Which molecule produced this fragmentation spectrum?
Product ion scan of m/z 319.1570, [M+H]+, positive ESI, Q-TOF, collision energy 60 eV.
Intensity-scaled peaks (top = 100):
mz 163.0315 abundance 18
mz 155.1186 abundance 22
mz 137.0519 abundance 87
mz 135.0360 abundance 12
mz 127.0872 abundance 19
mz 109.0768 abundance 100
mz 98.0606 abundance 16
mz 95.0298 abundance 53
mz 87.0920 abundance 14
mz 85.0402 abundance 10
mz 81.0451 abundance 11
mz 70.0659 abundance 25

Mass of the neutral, [M+H]+ basis: 319.1570 - 1.0073 = 318.1497 Da
A 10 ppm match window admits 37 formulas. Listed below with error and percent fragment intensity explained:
C16H19FN4O2 +1.6 ppm, 100%
C13H20F2N4O3 -2.0 ppm, 92%
C14H24FN2O3P -3.6 ppm, 92%
C9H16F2N10O +6.5 ppm, 95%
C13H23FN4O2S -9.0 ppm, 92%
Highest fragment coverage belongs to C16H19FN4O2, which deviates by +1.6 ppm and has RDBE 9.
How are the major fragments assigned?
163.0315 C8H4FN2O+, loss of C8H16N2O
155.1186 C8H15N2O+, loss of C8H5FN2O
137.0519 C7H6FN2+, loss of C9H14N2O2
135.0360 C7H4FN2+, loss of C9H16N2O2
127.0872 C6H11N2O+, loss of C10H9FN2O
98.0606 C5H8NO+, loss of C11H12FN3O
95.0298 C6H4F+, loss of C10H16N4O2
87.0920 C4H11N2+, loss of C12H9FN2O2
70.0659 C4H8N+, loss of C12H12FN3O2; pyrrolinium (proline/pyrrolidine immonium)
Fragment-to-structure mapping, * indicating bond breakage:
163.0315 *c1nc(-c2ccc(F)cc2)no1
155.1186 *CCCC(=O)N1CCC(N)C1
127.0872 *CC(=O)N1CCC(N)C1
98.0606 *C(=O)N1CCC(*)C1
The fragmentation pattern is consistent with NC1CCN(C(=O)CCCc2nc(-c3ccc(F)cc3)no2)C1, formula C16H19FN4O2.
